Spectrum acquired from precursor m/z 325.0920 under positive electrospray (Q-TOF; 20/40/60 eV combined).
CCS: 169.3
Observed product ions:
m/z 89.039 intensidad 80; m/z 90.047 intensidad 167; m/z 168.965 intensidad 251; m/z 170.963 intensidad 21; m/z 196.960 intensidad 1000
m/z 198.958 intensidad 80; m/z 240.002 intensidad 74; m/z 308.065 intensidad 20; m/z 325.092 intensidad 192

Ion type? [M+H]+
What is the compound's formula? C15H21BrN2O
Can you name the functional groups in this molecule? amide, secondary amine, benzene ring, piperazine, aryl bromide
Name: (3S)-1-(2-bromo-4-methylbenzoyl)-3-(propan-2-yl)piperazine
Structure, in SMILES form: Cc1ccc(C(=O)N2CCNC(C(C)C)C2)c(Br)c1
